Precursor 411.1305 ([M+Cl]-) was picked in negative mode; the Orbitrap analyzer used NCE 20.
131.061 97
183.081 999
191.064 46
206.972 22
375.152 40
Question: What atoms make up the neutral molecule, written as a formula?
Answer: C23H24N2OS
Question: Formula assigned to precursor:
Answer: C23H24ClN2OS-
Question: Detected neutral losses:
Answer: ClH (hydrogen chloride) to 375.152
Question: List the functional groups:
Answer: aniline nitrogen, thiol, benzene ring
Question: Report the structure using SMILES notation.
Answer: Cc1ccccc1NC(S)=NCCOc1ccccc1Cc1ccccc1
